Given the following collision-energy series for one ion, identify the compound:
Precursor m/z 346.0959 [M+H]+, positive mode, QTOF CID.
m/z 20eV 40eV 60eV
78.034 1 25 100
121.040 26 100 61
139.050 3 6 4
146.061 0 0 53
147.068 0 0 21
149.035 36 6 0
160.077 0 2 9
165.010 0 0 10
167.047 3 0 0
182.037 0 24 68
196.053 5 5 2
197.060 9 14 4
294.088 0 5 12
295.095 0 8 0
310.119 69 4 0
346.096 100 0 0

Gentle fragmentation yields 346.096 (C17H17ClN3O3+) as the main ion, while stronger fragmentation makes 78.034 (C5H4N+) the main ion.
Main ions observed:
310.119 C17H16N3O3+, 294.088 C16H12N3O3+, 182.037 C9H9ClNO+, 149.035 C7H5N2O2+, 146.061 C9H8NO+, 121.040 C6H5N2O+, 78.034 C5H4N+
Formula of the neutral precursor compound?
C17H16ClN3O3
What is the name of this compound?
6-(5-chloro-8-methoxy-1,2,3,4-tetrahydroquinoline-1-carbonyl)pyridine-3-carboxamide
Resolved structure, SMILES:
COc1ccc(Cl)c2c1N(C(=O)c1ccc(C(N)=O)cn1)CCC2
